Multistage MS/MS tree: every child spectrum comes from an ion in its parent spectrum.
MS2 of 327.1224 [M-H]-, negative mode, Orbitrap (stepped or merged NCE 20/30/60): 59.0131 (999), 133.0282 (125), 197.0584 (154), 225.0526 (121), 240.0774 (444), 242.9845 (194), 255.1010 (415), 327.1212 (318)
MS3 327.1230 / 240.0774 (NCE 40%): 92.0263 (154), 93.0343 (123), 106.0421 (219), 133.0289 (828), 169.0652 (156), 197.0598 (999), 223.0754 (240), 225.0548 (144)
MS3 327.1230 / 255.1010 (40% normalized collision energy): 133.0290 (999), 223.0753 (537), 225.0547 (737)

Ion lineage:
C19H19O5-, minus C4H7O2 gives C15H12O3-
C19H19O5-, minus C3H4O2 gives C16H15O3-
{"formula": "C19H20O5", "smiles": "COc1ccccc1C(=O)C(CCC(=O)O)c1ccccc1OC"}
